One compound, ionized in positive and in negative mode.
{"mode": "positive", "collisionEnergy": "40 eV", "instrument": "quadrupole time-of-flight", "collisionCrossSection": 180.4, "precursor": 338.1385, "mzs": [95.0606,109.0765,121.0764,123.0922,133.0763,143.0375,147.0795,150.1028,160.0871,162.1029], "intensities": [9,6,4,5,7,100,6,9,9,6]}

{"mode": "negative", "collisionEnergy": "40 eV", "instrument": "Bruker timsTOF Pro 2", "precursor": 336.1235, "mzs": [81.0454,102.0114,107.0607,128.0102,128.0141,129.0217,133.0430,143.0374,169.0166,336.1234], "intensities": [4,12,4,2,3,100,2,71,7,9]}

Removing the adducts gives 337.1312 from 338.1385 as [M+H]+; 337.1308 from 336.1235 as [M-H]-.
1. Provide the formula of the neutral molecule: C15H20ClN5O2
2. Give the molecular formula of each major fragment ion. from the [M-H]- precursor, 169.0166 C7H6ClN2O-; 143.0374 C6H8ClN2-; 129.0217 C5H6ClN2-; 107.0607 C6H7N2-; 81.0454 C4H5N2-
3. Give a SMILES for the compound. Cc1nn(CC(=O)NC2CCOC2c2ccnn2C)c(C)c1Cl
